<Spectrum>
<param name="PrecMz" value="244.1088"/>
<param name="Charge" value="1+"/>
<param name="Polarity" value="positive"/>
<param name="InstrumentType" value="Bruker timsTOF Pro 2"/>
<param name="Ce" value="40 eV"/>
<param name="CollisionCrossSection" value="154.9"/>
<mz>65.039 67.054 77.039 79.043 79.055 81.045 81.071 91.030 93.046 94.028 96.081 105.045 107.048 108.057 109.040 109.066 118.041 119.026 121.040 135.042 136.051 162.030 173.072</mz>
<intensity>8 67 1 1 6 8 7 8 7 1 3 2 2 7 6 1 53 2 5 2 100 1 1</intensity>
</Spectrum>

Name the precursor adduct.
[M+H]+
Which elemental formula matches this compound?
C13H13N3O2
Structure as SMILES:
O=c1[nH]cccc1-c1noc(CC2C=CCC2)n1
